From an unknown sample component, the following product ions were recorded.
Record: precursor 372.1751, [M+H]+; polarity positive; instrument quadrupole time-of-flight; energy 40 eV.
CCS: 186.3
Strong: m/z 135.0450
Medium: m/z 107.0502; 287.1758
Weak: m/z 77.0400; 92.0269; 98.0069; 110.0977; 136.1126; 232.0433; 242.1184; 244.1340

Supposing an [M+H]+ ion, M works out to 372.1751 - 1.0073 = 371.1678 Da.
At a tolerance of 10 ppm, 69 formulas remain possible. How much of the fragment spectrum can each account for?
C17H26FN3O3S -0.2 ppm, 100%
C13H25N9S2 +1.0 ppm, 100%
C20H25N3O2S +2.9 ppm, 100%
C10H23F2N9O2S +4.0 ppm, 99%
C15H26ClN7S +5.2 ppm, 100%
Coverage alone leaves C20H25N3O2S and C13H25N9S2 tied. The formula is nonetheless C20H25N3O2S (+2.9 ppm, RDBE 10).
Interpreting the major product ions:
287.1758 C17H23N2O2+, loss of C3H3NS
135.0450 C8H7O2+, loss of C12H19N3S; methylenedioxybenzyl or methoxybenzoyl
107.0502 C7H7O+, loss of C13H19N3OS
Q: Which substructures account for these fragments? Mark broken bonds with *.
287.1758 *CN(C)C1CC12CCN(C(=O)c1cccc(OC)c1)CC2
135.0450 *C(=O)c1cccc(OC)c1
107.0502 *c1cccc(OC)c1
Match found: C20H25N3O2S / COc1cccc(C(=O)N2CCC3(CC2)CC3N(C)Cc2nccs2)c1
